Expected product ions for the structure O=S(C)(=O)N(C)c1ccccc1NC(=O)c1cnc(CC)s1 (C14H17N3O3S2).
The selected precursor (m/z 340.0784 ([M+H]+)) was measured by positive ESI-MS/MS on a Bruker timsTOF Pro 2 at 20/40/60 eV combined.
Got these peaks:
Tall [above 30% of base peak]: m/z 340.079 [C14H18N3O3S2+],261.093 [C13H15N3OS+],148.063 [C8H8N2O+],114.037 [C5H8NS+],113.030 [C5H7NS+]
Medium [5-30%]: m/z 260.086 [C13H14N3OS+],119.061 [C7H7N2+],99.014 [C4H5NS+]
Collision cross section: 178.2
